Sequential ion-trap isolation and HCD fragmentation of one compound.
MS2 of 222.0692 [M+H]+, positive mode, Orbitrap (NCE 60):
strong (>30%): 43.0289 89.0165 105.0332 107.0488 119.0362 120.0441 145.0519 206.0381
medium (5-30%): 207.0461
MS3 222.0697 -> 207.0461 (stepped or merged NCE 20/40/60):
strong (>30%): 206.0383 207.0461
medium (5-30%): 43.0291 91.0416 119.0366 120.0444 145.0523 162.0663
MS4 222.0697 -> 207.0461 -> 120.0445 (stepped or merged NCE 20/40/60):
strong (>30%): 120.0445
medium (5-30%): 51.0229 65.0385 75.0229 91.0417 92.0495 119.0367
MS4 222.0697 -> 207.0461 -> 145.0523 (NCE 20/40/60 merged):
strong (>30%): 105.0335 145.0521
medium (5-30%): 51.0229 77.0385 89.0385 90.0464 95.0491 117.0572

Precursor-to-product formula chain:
C10H12N3OS+ -(CH3)-> C9H9N3OS+ -(H2N2S)-> C9H7NO+
Q: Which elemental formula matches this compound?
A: C10H11N3OS
Q: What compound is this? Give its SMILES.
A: COc1ccccc1-c1nc(SC)n[nH]1
